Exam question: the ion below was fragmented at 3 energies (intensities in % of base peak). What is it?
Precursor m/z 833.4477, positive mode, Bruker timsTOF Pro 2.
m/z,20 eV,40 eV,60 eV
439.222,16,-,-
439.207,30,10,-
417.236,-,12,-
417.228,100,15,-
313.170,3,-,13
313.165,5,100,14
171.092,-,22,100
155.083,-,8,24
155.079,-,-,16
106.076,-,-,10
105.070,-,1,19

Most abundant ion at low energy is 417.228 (C25H29N4O2+); at high energy it is 171.092 (C11H11N2+).
Adduct	[2M+H]+
Fragments	417.228 C25H29N4O2+, 313.165 C17H21N4O2+, 171.092 C11H11N2+, 155.083 C7H11N2O2+, 106.076 C8H10+, 105.070 C8H9+
Formula	C25H28N4O2
Smiles	CC(c1ccccc1)N1CC(C(=O)N(C)Cc2cnn(Cc3ccccc3)c2)CC1=O
Name	N-[(1-benzyl-1H-pyrazol-4-yl)methyl]-N-methyl-5-oxo-1-(1-phenylethyl)pyrrolidine-3-carboxamide
